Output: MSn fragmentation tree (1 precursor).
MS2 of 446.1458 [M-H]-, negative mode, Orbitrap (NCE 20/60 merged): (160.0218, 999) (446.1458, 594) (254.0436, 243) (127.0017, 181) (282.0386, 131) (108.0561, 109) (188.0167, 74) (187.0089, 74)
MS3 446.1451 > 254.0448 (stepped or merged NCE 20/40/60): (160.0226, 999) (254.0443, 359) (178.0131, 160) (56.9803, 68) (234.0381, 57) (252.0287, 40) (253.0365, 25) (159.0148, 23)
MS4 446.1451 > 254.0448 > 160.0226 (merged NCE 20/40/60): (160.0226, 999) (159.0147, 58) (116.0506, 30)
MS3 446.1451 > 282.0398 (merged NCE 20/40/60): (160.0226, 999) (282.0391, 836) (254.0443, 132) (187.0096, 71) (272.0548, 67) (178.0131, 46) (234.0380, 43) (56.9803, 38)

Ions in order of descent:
C24H21FN5OS- -(C9H12N4O)-> C15H9FNS- -(C6H3F)-> C9H6NS-
C24H21FN5OS- -(C8H12N4)-> C16H9FNOS-
Formula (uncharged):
C24H22FN5OS
Annotated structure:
O=C(Cc1c(Sc2cccc(F)c2)[nH]c2ccccc12)N1CCN(c2ncccn2)CC1
What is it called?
2-{2-[(3-FLUOROPHENYL)SULFANYL]-1H-INDOL-3-YL}-1-[4-(PYRIMIDIN-2-YL)PIPERAZIN-1-YL]ETHAN-1-ONE
